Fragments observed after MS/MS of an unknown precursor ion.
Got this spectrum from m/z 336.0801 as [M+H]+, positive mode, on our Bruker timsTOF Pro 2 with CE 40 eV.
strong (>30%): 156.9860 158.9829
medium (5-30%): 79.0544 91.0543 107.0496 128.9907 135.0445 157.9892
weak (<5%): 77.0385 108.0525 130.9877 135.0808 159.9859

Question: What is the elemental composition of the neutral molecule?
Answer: C17H15ClFNO3
Question: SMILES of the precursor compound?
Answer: CCOC(=O)C(NC(=O)c1cc(Cl)ccc1F)c1ccccc1
